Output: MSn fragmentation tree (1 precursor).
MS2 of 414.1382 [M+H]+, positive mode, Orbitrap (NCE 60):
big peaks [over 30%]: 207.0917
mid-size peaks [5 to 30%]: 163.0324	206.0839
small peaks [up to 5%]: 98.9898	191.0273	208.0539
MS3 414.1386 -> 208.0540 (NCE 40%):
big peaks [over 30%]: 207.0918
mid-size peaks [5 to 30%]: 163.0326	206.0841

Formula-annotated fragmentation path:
C23H20N5OS+ -(C14H10N2)-> C9H10N3OS+
What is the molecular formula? C23H19N5OS
Deduced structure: O=C(Cc1csc(-n2cccc2)n1)NC(c1ccccc1)c1nc2ccccc2[nH]1
